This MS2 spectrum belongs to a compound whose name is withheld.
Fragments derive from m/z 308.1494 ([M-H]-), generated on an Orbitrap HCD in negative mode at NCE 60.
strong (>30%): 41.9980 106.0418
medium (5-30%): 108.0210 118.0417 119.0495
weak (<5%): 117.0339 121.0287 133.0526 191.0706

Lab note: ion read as [M-H]-, so M = 308.1494 + 1.0073 = 309.1567 Da.
My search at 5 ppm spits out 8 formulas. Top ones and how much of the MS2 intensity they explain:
C10H24N5O4P +0.3 ppm, 85%
C17H24FNOS +1.3 ppm, 95%
C9H20FN7O4 +1.9 ppm, 87%
C16H23NO5 -3.1 ppm, 100%
C14H22F3NO3 +4.8 ppm, 83%
The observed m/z 191.0706 matches C11H11O3-, which is contained in C16H23NO5 and absent from C17H24FNOS.
Assigned: C16H23NO5; ppm error -3.1; rings + double bonds 6.
Assigned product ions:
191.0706 C11H11O3-, loss of C5H11NO2
133.0526 C8H7NO-, loss of C8H15O4
119.0495 C8H7O-, loss of C8H15NO4
118.0417 C8H6O-, loss of C8H16NO4
106.0418 C7H6O-, loss of C9H16NO4
41.9980 CNO-, loss of C15H22O4; cyanate
Correct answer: c1cc(OCC)ccc1CC(NC(=O)OC(C)(C)C)C(=O)O with formula C16H23NO5
